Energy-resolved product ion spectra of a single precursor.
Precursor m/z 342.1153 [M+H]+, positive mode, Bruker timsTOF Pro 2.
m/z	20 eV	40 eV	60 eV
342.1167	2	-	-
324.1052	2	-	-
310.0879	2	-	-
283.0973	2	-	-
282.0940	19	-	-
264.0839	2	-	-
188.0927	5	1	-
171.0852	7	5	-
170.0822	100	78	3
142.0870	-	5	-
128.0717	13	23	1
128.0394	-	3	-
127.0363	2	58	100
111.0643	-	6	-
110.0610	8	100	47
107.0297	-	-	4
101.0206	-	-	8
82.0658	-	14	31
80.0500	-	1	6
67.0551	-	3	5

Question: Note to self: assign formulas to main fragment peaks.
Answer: 282.0940 C14H14F2NO3+, 128.0717 C6H10NO2+, 127.0363 C7H5F2+, 82.0658 C5H8N+
Question: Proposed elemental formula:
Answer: C16H17F2NO5
Question: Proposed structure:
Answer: COC(=O)C(NC(=O)Cc1cccc(F)c1F)C1CC(C(=O)O)C1
